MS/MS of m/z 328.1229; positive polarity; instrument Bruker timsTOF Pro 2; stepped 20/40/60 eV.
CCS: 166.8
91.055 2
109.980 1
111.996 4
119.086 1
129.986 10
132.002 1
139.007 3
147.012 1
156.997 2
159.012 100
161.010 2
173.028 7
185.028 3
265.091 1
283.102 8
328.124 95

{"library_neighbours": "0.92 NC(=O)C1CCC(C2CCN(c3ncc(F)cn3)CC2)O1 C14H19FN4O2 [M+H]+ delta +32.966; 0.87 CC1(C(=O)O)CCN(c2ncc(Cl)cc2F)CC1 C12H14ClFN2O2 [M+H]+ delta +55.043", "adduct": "[M+H]+", "formula": "C15H19ClFN3O2", "neutral_losses": "CH3NO (formamide (or NH3 + CO)) to 283.102", "rdbe": "7", "smiles": "NC(=O)C1CCC(C2CCN(c3ncc(Cl)cc3F)CC2)O1", "name": "(2R,5S)-5-[1-(5-chloro-3-fluoropyridin-2-yl)piperidin-4-yl]oxolane-2-carboxamide"}
